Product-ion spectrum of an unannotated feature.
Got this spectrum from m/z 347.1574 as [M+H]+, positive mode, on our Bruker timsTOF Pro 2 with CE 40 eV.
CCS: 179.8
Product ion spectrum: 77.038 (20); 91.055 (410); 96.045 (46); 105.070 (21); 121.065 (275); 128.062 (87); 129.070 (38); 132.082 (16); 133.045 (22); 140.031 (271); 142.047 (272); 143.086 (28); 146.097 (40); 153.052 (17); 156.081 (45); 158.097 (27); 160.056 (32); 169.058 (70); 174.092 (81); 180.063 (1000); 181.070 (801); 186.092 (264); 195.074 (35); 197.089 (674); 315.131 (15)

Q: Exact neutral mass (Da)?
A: 346.1493
Q: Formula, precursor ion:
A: C19H21F2N2O2+
Q: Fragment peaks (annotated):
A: 197.089 C10H11F2N2+, 181.070 C10H9F2N+, 180.063 C10H8F2N+, 169.058 C8H7F2N2+, 142.047 C7H6F2N+, 140.031 C7H4F2N+, 121.065 C8H9O+, 91.055 C7H7+
Q: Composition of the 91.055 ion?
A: C7H7+
Q: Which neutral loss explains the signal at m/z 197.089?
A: C9H10O2
Q: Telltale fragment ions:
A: 91.055 = benzyl/tropylium
Q: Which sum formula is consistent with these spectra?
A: C19H20F2N2O2
Q: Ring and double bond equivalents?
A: 10
Q: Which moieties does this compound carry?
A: amide; methoxy; aniline nitrogen; benzene ring; pyrrolidine; aryl fluoride
Q: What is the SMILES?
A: COC(C(=O)NC1CCN(c2ccc(F)cc2F)C1)c1ccccc1
Q: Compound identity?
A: N-[1-(2,4-difluorophenyl)pyrrolidin-3-yl]-2-methoxy-2-phenylacetamide
